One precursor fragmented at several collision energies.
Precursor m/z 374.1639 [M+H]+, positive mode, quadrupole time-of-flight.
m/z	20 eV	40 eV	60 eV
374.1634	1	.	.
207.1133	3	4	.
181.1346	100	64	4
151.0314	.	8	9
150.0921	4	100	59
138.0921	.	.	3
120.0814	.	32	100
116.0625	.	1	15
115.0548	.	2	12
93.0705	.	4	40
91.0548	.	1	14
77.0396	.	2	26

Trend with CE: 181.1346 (C10H17N2O+) dominant early, 120.0814 (C8H10N+) dominant late.
1. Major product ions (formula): 181.1346 C10H17N2O+; 150.0921 C9H12NO+; 120.0814 C8H10N+; 116.0625 C9H8+; 115.0548 C9H7+; 91.0548 C7H7+; 77.0396 C6H5+
2. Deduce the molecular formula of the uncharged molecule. C20H24ClN3O2
3. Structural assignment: COc1c(C)cnc(CN(C)C(=O)NC2CCc3c(Cl)cccc32)c1C
